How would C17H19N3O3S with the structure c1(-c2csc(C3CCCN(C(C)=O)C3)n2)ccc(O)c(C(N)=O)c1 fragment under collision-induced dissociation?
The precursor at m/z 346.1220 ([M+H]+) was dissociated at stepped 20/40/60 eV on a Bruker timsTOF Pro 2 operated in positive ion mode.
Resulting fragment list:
ABUNDANT: m/z 270.0594, 329.0965, 346.1232
LESS ABUNDANT: m/z 214.0693, 230.0640, 242.0643, 258.0589, 260.0746, 287.0855
LOW ABUNDANCE: m/z 84.0811, 121.0111, 149.0062, 202.0691, 204.0122, 216.0485, 226.0689, 227.0408, 230.0276, 244.0426, 304.1132
